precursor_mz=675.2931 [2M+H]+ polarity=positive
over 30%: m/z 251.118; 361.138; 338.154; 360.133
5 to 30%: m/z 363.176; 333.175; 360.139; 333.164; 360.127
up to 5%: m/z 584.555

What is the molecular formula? C19H19N3O3. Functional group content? amide; methoxy; carbamate; benzene ring; indole. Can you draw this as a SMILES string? COC(=O)NCc1ccc(NC(=O)c2cccc3c2ccn3C)cc1. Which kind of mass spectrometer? Bruker timsTOF Pro 2. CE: 20 eV. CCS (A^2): 248.9.
